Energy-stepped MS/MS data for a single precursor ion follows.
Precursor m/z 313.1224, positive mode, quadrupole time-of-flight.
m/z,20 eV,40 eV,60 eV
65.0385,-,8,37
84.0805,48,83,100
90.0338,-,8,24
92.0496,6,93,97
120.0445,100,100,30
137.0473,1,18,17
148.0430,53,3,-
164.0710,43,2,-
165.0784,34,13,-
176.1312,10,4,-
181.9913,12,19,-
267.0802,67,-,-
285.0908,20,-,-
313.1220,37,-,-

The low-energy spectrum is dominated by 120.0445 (C7H6NO+), the high-energy spectrum by 84.0805 (C5H10N+).
So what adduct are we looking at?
[M+H]+
Determine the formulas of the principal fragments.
285.0908 C12H17N2O4S+, 267.0802 C12H15N2O3S+, 181.9913 C7H4NO3S+, 165.0784 C9H11NO2+, 164.0710 C9H10NO2+, 148.0430 C5H10NO2S+, 137.0473 C7H7NO2+, 120.0445 C7H6NO+
Formula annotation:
C14H20N2O4S
Q: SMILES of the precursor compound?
CCOC(=O)c1cccc(NS(=O)(=O)N2CCCCC2)c1
